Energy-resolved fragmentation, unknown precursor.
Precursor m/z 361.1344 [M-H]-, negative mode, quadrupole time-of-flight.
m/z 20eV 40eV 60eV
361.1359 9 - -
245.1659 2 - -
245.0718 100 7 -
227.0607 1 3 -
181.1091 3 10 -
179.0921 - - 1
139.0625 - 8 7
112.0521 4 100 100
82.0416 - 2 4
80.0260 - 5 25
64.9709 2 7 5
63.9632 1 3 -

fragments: 112.0521 C4H6N3O-, 80.0260 C3H2N3-
formula: C17H22N4O3S
smiles: COCc1nc2n(n1)CCCC2NS(=O)(=O)C1Cc2ccccc2C1
